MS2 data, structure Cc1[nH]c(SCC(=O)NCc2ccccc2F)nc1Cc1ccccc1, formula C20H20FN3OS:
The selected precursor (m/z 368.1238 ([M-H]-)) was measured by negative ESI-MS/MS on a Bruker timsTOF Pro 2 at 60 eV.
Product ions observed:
201.0492 (1.00)(C11H9N2S-)  125.0179 (0.81)(C5H5N2S-)  202.0569 (0.73)(C11H10N2S-)  160.0225 (0.18)(C9H6NS-)  116.0505 (0.18)(C8H6N-)  187.0335 (0.13)(C10H7N2S-)  83.9909 (0.12)(C3H2NS-)  215.0654 (0.10)(C12H11N2S-)  171.0935 (0.10)  111.0028 (0.06)(C4H3N2S-)  112.0096 (0.04)(C4H4N2S-)  174.0381 (0.04)(C10H8NS-)
CCS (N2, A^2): 186.3
